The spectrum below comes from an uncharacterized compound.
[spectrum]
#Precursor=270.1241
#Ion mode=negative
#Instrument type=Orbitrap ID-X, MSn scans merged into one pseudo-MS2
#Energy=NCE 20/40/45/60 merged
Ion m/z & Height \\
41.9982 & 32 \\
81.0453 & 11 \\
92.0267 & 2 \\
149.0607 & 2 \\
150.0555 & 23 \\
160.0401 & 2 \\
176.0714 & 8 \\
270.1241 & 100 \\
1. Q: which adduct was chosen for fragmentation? [M-H]-
2. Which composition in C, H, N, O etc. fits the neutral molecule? C15H17N3O2
3. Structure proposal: COc1cccc(C(=O)NC2CCc3nc[nH]c3C2)c1
